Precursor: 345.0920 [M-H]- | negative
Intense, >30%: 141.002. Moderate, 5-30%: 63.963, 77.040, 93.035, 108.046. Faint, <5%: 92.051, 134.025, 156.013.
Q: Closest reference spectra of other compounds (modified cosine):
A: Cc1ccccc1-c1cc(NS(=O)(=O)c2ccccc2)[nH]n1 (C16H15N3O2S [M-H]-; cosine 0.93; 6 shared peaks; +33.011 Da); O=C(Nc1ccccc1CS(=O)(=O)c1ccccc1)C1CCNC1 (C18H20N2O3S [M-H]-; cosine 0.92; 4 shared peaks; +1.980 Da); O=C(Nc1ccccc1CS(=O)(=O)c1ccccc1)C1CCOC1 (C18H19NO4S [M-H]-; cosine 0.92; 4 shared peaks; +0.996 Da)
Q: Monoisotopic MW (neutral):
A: 346.0987
Q: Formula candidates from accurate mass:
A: C17H18N2O4S (+1.6 ppm), C17H18F4OS (-6.3 ppm), C9H16F6N2O5 (+8.5 ppm); 94 CHNOPSFCl formulas within 10 ppm
Q: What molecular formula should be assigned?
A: C17H18N2O4S
Q: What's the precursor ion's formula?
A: C17H17N2O4S-
Q: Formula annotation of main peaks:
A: 156.013 C6H6NO2S-; 141.002 C6H5O2S-; 108.046 C6H6NO-; 93.035 C6H5O-; 77.040 C6H5-; 63.963 O2S-
Q: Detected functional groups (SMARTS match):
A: amide; phenol; sulfonamide; benzene ring; pyrrolidine
Q: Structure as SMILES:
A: O=C(Nc1ccccc1O)C1CCCN1S(=O)(=O)c1ccccc1
Q: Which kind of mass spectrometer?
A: Bruker timsTOF Pro 2
Q: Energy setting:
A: 40 eV
Q: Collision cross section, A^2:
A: 172.1
